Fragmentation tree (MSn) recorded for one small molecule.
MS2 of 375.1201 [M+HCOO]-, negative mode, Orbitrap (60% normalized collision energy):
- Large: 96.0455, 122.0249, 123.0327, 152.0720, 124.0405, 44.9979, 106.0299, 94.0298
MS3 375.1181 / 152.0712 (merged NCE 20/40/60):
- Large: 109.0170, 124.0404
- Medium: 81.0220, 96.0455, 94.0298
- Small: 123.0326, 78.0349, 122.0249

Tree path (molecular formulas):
C18H19N2O7-, minus C10H9NO5 gives C8H10NO2-
Formula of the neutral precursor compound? C17H18N2O5
Report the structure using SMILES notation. CCOc1cn(C)c(C(=O)NCc2ccc3c(c2)OCO3)cc1=O
